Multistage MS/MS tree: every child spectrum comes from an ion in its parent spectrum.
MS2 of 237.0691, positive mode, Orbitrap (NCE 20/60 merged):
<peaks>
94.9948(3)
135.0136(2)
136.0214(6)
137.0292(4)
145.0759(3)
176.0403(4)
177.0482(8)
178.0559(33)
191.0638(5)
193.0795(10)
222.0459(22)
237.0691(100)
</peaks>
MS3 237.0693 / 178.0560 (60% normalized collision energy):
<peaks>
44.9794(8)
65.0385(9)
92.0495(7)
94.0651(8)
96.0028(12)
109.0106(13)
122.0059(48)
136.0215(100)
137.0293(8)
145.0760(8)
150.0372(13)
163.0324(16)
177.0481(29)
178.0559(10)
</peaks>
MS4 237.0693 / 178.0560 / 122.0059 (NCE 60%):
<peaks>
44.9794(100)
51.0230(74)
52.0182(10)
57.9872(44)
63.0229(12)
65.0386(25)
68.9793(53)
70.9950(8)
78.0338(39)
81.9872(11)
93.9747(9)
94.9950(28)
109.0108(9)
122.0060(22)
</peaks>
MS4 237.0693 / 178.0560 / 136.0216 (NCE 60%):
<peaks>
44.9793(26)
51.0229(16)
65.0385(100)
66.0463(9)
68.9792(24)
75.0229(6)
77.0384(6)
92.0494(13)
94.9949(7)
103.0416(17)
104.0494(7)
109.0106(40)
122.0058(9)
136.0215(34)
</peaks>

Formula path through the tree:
C11H13N2O2S+, minus C2H3O2 gives C9H10N2S+, minus C2H4N gives C7H6NS+
{"adduct": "[M+H]+", "formula": "C11H12N2O2S", "smiles": "n1c(CC)nc2sc(C(=O)O)c(C)c2c1C", "name": "2-ethyl-4,5-dimethylthieno[2,3-d]pyrimidine-6-carboxylic acid"}
